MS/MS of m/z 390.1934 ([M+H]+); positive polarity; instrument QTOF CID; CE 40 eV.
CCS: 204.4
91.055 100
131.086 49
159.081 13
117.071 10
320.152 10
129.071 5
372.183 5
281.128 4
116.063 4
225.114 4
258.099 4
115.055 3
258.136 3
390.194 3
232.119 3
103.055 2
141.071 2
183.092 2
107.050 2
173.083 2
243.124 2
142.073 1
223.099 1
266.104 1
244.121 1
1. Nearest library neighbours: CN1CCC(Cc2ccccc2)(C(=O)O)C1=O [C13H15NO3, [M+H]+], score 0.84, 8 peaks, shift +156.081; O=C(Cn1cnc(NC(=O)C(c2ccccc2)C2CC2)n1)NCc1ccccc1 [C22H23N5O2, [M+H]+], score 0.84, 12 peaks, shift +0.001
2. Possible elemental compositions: C15H29F2NO8 (0.0 ppm), C22H23N5O2 (+2.4 ppm), C14H30F3N5S2 (-8.6 ppm), C14H31NO11 (-9.2 ppm); 77 CHNOPSFCl formulas within 10 ppm
3. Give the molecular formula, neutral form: C22H23N5O2
4. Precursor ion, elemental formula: C22H24N5O2+
5. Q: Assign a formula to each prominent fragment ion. 372.183 C22H22N5O+, 225.114 C13H13N4+, 159.081 C11H11O+, 131.086 C10H11+, 129.071 C10H9+, 117.071 C9H9+, 116.063 C9H8+, 91.055 C7H7+
6. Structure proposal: O=C(Cn1cnc(NC(=O)C2(Cc3ccccc3)CC2)n1)NCc1ccccc1
